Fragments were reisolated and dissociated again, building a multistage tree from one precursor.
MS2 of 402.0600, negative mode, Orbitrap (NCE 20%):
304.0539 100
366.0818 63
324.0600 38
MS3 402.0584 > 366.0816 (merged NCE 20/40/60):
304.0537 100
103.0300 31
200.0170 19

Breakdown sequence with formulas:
C18H14ClFN5OS- -(ClH)-> C18H13FN5OS-
1. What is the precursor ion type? [M+Cl]-
2. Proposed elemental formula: C18H14FN5OS
3. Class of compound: Benzenoids > Benzene and substituted derivatives > Anilides
4. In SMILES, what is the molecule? CC1(c2cc(NC(=O)c3ccc(C#N)cn3)ccc2F)C=CSC(N)=N1
5. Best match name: Atabecestat
